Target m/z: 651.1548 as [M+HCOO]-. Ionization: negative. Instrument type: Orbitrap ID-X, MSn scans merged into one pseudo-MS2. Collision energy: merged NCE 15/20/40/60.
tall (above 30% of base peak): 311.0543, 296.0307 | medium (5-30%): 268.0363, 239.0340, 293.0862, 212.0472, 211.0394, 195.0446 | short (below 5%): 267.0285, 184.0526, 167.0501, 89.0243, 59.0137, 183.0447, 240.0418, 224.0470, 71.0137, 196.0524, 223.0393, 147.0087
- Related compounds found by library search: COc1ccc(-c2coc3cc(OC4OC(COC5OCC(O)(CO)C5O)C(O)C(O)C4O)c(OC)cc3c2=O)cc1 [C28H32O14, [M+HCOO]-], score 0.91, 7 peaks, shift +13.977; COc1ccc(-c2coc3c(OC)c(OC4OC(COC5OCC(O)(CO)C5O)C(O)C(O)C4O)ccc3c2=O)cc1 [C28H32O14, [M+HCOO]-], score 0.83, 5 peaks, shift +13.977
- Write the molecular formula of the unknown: C28H30O15
- Note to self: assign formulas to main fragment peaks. 311.0543 C17H11O6-, 296.0307 C16H8O6-, 268.0363 C15H8O5-
- What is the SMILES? COc1cc2c(=O)c(-c3ccc4c(c3)OCO4)coc2cc1OC1OC(COC2OCC(O)(CO)C2O)C(O)C(O)C1O
